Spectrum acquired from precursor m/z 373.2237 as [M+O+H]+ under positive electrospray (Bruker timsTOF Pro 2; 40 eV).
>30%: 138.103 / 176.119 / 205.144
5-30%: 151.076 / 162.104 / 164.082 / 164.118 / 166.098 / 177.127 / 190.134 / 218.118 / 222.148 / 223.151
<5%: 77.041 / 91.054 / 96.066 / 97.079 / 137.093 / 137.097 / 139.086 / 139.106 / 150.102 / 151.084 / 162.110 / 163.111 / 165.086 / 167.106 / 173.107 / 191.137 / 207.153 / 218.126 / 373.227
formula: C20H28N4O2
name: N-{1-[(3,5-dimethoxyphenyl)methyl]pyrrolidin-3-yl}-6-ethyl-2-methylpyrimidin-4-amine
smiles: CCc1cc(NC2CCN(Cc3cc(OC)cc(OC)c3)C2)nc(C)n1
